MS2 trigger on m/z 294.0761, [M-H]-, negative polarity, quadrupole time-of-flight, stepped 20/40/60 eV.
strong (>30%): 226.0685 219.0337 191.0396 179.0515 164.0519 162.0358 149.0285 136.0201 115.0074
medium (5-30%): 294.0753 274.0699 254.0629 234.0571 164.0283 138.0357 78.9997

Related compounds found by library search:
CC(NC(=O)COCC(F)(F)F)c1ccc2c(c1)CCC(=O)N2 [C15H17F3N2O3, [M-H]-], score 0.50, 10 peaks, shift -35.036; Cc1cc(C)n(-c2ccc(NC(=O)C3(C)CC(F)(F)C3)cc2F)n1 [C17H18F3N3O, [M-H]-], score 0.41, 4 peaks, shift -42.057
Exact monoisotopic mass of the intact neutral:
295.0832
Which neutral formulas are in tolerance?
C12H13F4NO3 (+0.7 ppm), C9H18Cl2F3N3 (+1.3 ppm), C18H11F2NO (+8.5 ppm); 42 CHNOPSFCl formulas within 10 ppm
Give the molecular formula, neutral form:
C12H13F4NO3
Which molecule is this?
N-[(3-fluoro-4-methoxyphenyl)methyl]-2-(2,2,2-trifluoroethoxy)acetamide
Proposed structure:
COc1ccc(CNC(=O)COCC(F)(F)F)cc1F
